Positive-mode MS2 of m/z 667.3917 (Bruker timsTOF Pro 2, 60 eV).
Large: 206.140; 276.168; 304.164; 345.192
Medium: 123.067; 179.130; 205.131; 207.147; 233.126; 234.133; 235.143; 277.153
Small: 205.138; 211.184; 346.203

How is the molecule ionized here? [2M+Na]+. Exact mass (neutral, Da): 322.2005. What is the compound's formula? C16H26N4O3. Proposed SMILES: Cc1noc(C)c1NC(=O)N1CCCC(CNC(=O)C(C)C)C1.
